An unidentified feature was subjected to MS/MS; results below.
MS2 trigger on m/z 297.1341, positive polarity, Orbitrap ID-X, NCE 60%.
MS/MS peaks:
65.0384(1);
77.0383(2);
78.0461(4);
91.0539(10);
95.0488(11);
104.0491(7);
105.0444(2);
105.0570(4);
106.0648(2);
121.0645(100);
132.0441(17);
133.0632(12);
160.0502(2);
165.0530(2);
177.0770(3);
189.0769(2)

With [M+H]+ as the ion type, we get M = 297.1341 - 1.0073 = 296.1268.
With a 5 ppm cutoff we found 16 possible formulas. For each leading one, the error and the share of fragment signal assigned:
C16H24OS2 -0.1 ppm, 74%
C16H16N4O2 -1.7 ppm, 100%
C11H16F4N4O +2.7 ppm, 74%
C9H13FN10O +3.5 ppm, 99%
Formula C16H16N4O2 matches the most product ion signal (-1.7 ppm, 11 rings plus double bonds).
MS2 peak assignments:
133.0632 C7H7N3+, loss of C9H10NO2
132.0441 C8H6NO+, loss of C8H11N3O
121.0645 C8H9O+, loss of C8H8N4O; methoxybenzyl
105.0570 C7H7N+, loss of C9H10N3O2
104.0491 C7H6N+, loss of C9H11N3O2
95.0488 C6H7O+, loss of C10H10N4O
91.0539 C7H7+, loss of C9H10N4O2; benzyl/tropylium
What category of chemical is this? Benzotriazoles
The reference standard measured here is N-[(4-METHOXYPHENYL)METHYL]-1-METHYL-1H-1,2,3-BENZOTRIAZOLE-5-CARBOXAMIDE, C16H16N4O2, COc1ccc(CNC(=O)c2ccc3c(c2)nnn3C)cc1.
